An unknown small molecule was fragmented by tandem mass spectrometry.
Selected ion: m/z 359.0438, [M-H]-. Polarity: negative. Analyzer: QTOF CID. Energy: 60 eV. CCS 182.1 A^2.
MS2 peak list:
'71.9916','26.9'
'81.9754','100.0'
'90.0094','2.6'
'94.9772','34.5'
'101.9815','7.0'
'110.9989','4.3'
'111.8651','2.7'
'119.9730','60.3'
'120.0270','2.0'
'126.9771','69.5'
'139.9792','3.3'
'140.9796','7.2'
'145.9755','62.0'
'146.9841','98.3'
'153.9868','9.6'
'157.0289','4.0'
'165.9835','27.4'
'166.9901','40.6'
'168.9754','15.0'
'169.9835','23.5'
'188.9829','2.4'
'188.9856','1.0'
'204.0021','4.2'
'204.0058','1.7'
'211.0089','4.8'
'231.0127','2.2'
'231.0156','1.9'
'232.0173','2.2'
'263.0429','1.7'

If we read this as [M-H]-, the neutral should be 359.0438 + 1.0073 = 360.0511 Da.
158 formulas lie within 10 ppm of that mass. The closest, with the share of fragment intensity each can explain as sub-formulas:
C15H15ClF2N2O2S 0.0 ppm, 100%
C14H15F2N2O3PS +0.5 ppm, 100%
C13H11F3N4O3S +1.9 ppm, 100%
C8H15ClF2N8S2 -1.9 ppm, 99%
Coverage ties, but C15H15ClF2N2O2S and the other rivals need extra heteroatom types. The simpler C13H11F3N4O3S is right (+1.9 ppm; RDBE 9).
So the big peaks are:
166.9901 C4H2F3N2S-, loss of C9H8N2O3
165.9835 C6H2N2O2S-, loss of C7H8F3N2O
145.9755 C4F2N2S-, loss of C9H10FN2O3
126.9771 C4FN2S-, loss of C9H10F2N2O3
81.9754 C3NS-, loss of C10H10F3N3O3
Interpreted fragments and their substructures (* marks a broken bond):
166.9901 *Nc1nc(C(F)(F)F)cs1
81.9754 *c1csc(*)n1
Result: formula C13H11F3N4O3S, SMILES c1ccc(CNC(=O)C(=O)Nc2nc(C(F)(F)F)cs2)c(OC)n1
